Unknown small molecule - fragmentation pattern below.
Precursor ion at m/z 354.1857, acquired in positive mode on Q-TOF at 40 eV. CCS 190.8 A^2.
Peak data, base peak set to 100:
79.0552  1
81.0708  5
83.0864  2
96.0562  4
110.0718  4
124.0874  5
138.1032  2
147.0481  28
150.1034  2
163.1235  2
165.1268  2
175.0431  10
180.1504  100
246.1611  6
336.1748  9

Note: [M+H]+ assumed; M = 354.1857 - 1.0073 = 353.1784 Da.
Accurate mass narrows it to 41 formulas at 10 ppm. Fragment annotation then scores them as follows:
C12H22F3N7O2 -0.8 ppm, 100%
C15H21F2N7O +2.4 ppm, 100%
C17H27N3O3S +3.1 ppm, 100%
C17H24FN3O4 +9.5 ppm, 100%
Product-ion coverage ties C17H27N3O3S with C12H22F3N7O2; formula assigned as C17H27N3O3S (+3.1 ppm, RDBE 6).
Annotated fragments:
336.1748 C17H26N3O2S+, loss of water (H2O)
246.1611 C14H20N3O+, loss of C3H8O2S
180.1504 C10H18N3+, loss of C7H10O3S
175.0431 C7H11O3S+, loss of C10H17N3
147.0481 C6H11O2S+, loss of C11H17N3O
124.0874 C6H10N3+, loss of C11H18O3S
110.0718 C5H8N3+, loss of C12H20O3S
96.0562 C4H6N3+, loss of C13H22O3S
81.0708 C6H9+, loss of C11H19N3O3S
Spectrum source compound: CC1(C)C(c2cc(NC(=O)CC3CCCS(=O)(=O)C3)[nH]n2)C1(C)C, C17H27N3O3S.
